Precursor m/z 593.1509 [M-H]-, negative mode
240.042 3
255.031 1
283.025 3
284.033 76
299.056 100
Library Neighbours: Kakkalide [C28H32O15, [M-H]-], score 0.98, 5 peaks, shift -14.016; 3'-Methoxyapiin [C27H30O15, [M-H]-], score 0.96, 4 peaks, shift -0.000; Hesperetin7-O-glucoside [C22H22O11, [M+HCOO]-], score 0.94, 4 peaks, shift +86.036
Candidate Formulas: C27H30O15 (-0.5 ppm), C31H28ClFN2O7 (+2.1 ppm), C16H32F2N2O19 (+2.4 ppm), C30H28FN2O8P (+2.4 ppm), C29H36ClO7PS (-4.4 ppm); 453 CHNOPSFCl formulas within 5 ppm
Formula: C27H30O15
Fragments: 299.056 C16H11O6-; 284.033 C15H8O6-; 283.025 C15H7O6-; 240.042 C14H8O4-
Name: Tectorigenin 7-O-xylosylglucoside
Smiles: COc1c(OC2OC(COC3OCC(O)C(O)C3O)C(O)C(O)C2O)cc2occ(-c3ccc(O)cc3)c(=O)c2c1O
Main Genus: Pueraria
Instrument: Orbitrap ID-X
Collision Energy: stepped or merged NCE 15/20/60
